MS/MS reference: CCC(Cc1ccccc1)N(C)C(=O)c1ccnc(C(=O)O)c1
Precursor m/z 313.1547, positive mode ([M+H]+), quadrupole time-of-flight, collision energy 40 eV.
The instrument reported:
w [up to 5%]:
209.1073
m [5 to 30%]:
239.1552 198.1283
s [over 30%]:
196.0759 168.0805 167.0733 141.0705 91.0548
